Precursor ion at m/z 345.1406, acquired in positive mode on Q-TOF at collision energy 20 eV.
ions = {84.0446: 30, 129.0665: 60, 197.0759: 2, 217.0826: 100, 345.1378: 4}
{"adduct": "[M+H]+", "neutral_mass": "344.1336", "formula": "C19H18F2N2O2", "precursor_ion": "C19H19F2N2O2+", "fragments": "217.0826 C14H11F2+; 129.0665 C5H9N2O2+; 84.0446 C4H6NO+", "rdbe": "11", "smiles": "O=C1CCC(C(=O)NC(Cc2cccc(F)c2)c2cccc(F)c2)N1"}
